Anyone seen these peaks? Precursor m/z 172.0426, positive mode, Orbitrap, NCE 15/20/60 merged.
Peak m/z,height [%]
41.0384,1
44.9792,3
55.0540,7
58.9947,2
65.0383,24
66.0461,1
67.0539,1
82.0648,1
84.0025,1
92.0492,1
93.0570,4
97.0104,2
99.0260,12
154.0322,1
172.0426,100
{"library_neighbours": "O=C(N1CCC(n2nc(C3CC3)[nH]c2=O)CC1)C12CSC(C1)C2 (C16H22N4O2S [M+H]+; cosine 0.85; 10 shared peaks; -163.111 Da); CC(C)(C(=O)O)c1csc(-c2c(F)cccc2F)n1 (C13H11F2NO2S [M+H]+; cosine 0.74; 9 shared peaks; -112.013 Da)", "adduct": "[M+H]+", "neutral_mass": "171.0354", "candidate_formulas": "C7H9NO2S (-0.4 ppm), C5H3F2N5 (-1.9 ppm)", "formula": "C7H9NO2S", "precursor_ion": "C7H10NO2S+", "smiles": "CC(C)c1csc(C(=O)O)n1", "name": "4-ISOPROPYLTHIAZOLE-2-CARBOXYLIC ACID"}
